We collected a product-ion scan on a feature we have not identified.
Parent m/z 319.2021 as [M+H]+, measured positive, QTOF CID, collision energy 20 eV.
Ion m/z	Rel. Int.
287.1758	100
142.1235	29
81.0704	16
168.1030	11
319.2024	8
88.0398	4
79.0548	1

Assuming [M+H]+, subtracting the adduct gives 319.2021 - 1.0073 = 318.1948 Da for the neutral.
Formula: C18H26N2O3, +1.5 ppm, RDBE 7 (one of 18 candidates at 10 ppm).
Fragment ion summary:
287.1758 C17H23N2O2+, loss of methanol (CH4O)
168.1030 C9H14NO2+, loss of C9H13NO
142.1235 C8H16NO+, loss of C10H11NO2
88.0398 C3H6NO2+, loss of C15H21NO
81.0704 C6H9+, loss of C12H18N2O3
Substructures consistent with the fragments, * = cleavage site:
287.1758 *C(CNC(=O)N1CCOCC2(CCC2)C1)c1ccccc1
168.1030 *C(=O)N1CCOCC2(CCC2)C1
142.1235 *N1CCOCC2(CCC2)C1
81.0704 *CC1(C*)CCC1
Compound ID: N-(2-methoxy-2-phenylethyl)-6-oxa-9-azaspiro[3.6]decane-9-carboxamide; molecular formula C18H26N2O3; SMILES COC(CNC(=O)N1CCOCC2(CCC2)C1)c1ccccc1
